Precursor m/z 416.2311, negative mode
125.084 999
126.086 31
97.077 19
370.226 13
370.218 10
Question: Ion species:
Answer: [M+HCOO]-
Question: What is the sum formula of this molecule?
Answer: C20H29N5O2
Question: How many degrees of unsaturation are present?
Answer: 9
Question: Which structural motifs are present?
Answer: amide, methoxy, benzene ring
Question: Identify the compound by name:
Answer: 2-(5-tert-butyl-1H-1,2,3,4-tetrazol-1-yl)-N-[1-(4-methoxyphenyl)cyclopentyl]propanamide
Question: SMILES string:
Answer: COc1ccc(C2(NC(=O)C(C)n3nnnc3C(C)(C)C)CCCC2)cc1
Question: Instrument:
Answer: Bruker timsTOF Pro 2
Question: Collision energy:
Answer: 40 eV
Question: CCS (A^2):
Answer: 199.1
